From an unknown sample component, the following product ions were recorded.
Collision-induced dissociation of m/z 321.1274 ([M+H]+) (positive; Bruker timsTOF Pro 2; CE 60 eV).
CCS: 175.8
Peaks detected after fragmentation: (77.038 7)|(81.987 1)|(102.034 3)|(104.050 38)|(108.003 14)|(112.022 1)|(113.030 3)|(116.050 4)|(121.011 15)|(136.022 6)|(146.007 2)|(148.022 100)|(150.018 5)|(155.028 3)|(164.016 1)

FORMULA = C16H20N2O3S
SMILES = CC1CN(C(=O)COCc2nc3ccccc3s2)CC(C)O1
NAME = 2-[(1,3-benzothiazol-2-yl)methoxy]-1-(2,6-dimethylmorpholin-4-yl)ethan-1-one
